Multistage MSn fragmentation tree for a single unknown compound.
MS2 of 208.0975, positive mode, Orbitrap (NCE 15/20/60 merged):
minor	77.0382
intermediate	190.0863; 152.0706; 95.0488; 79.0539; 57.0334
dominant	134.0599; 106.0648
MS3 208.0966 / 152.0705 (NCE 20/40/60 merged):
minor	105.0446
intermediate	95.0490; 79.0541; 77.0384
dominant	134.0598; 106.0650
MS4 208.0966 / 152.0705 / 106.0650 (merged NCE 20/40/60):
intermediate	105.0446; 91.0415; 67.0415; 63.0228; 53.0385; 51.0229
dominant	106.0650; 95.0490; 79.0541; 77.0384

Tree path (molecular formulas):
C11H14NO3+, minus C3H4O gives C8H10NO2+, minus CH2O2 gives C7H8N+
Q: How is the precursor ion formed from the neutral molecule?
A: [M+H]+
Q: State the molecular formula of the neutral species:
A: C11H13NO3
Q: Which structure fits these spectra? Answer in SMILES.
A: CCC(=O)Nc1ccc(C)cc1C(=O)O
